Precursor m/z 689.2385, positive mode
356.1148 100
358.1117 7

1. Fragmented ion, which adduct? [2M+Na]+
2. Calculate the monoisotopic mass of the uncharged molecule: 333.1244
3. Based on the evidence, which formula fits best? C17H20ClN3O2
4. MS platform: Bruker timsTOF Pro 2
5. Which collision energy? 60 eV
6. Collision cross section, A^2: 267.1
